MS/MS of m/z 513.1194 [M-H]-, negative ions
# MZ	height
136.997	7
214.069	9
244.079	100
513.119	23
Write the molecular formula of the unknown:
C25H21F3N4O3S
PRECURSOR_FORMULA:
C25H20F3N4O3S-
Which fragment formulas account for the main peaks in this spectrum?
214.069 C13H12NS-, 136.997 C3F3N2O-
State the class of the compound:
Azoles / Oxadiazoles
Structure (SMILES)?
O=C(NCC1(c2nc(-c3ccccc3)cs2)CCOCC1)c1cccc(-c2noc(C(F)(F)F)n2)c1
Which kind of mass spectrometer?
Orbitrap ID-X
Which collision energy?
merged NCE 20/30/60
